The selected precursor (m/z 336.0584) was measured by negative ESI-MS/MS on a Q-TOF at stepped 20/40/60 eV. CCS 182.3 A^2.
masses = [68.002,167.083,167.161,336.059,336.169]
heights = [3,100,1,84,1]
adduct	[M-H]-
neutral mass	337.0652
formula	C15H16ClN3O2S
groups	amide; benzene ring; aryl chloride
smiles	CC1(C(=O)Nc2nc(-c3cccc(Cl)c3)ns2)CCOCC1
